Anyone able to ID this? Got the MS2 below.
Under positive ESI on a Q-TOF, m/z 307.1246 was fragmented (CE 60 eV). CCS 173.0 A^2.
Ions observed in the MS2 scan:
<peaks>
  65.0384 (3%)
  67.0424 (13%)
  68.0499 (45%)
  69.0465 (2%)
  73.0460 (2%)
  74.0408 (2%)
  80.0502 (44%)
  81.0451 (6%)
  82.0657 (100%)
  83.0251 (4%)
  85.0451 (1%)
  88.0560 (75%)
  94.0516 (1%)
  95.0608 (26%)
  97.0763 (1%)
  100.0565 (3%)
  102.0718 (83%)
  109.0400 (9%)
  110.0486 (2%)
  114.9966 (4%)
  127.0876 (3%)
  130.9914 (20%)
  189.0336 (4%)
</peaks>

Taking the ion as [M+H]+, the neutral mass is 307.1246 - 1.0073 = 306.1173 Da.
How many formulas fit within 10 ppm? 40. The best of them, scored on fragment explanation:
C11H19FN4O3S +3.7 ppm, 100%
C13H17F3N2O3 -5.9 ppm, 99%
C13H20ClFN2O3 +8.7 ppm, 100%
C12H20FN2O4P +9.3 ppm, 100%
Peak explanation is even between C11H19FN4O3S and C13H20ClFN2O3. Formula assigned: C11H19FN4O3S (+3.7 ppm, RDBE 4).
Candidate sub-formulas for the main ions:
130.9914 C3H3N2O2S+, loss of C8H17FN2O
102.0718 C5H9FN+, loss of C6H11N3O3S
95.0608 C5H7N2+, loss of C6H13FN2O3S
88.0560 C4H7FN+, loss of C7H13N3O3S
82.0657 C5H8N+, loss of C6H12FN3O3S
68.0499 C4H6N+, loss of C7H14FN3O3S
67.0424 C4H5N+, loss of C7H15FN3O3S
Fragment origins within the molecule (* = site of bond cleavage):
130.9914 *n1cc(S(*)(=O)=O)cn1
102.0718 *CC1CC(F)CN1
95.0608 *CCn1cc(*)cn1
88.0560 *C1CC(F)CN1
Formula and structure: C11H19FN4O3S; COCCn1cc(S(=O)(=O)NCC2CC(F)CN2)cn1
This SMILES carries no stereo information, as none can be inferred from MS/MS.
